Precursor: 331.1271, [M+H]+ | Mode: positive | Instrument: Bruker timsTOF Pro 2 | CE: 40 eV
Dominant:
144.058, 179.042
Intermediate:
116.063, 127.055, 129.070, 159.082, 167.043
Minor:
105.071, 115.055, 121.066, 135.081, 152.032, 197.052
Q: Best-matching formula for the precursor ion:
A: C18H17F2N2O2+
Q: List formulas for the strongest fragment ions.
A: 179.042 C9H5F2N2+; 167.043 C8H5F2N2+; 152.032 C8H4F2N+; 129.070 C10H9+
Q: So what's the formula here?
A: C18H16F2N2O2
Q: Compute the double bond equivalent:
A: 11
Q: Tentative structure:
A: OC1CC(c2cccc(OC)c2)N(c2c(F)cc(C#N)cc2F)C1
